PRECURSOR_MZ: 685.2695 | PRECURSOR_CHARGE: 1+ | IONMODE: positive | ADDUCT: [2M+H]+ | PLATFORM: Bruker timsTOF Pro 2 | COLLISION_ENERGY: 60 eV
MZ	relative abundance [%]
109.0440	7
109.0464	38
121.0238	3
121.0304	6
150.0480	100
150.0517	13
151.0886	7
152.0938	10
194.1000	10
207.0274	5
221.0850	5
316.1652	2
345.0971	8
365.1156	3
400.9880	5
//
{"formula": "C15H17F3N4O2", "smiles": "CC(C)(CNC(=O)NCc1nc(C(F)F)no1)c1ccc(F)cc1"}
